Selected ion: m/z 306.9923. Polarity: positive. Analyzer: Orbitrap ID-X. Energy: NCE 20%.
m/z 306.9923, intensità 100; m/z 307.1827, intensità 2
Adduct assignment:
[M+H]+
Mass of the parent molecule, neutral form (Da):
305.9850
Chemical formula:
C15H8Cl2O3
